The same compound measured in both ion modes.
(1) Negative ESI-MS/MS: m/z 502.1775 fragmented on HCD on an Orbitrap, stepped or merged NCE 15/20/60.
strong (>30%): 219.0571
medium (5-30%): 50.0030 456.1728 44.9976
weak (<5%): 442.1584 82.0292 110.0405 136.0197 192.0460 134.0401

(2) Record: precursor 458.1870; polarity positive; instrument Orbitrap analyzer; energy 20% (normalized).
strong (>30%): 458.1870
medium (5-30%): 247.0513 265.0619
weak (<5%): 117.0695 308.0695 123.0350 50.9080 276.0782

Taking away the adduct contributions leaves 457.1793 from 502.1775 as [M+HCOO]-; 457.1797 from 458.1870 as [M+H]+.
So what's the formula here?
C27H24FN3O3
Peak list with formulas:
from the [M+HCOO]- precursor, 456.1728 C27H23FN3O3-; 219.0571 C11H8FN2O2-; 50.0030 C3N-
Resolved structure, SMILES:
COc1cc(=O)n(-c2ccc(F)cc2)nc1C(=O)NCCC(c1ccccc1)c1ccccc1
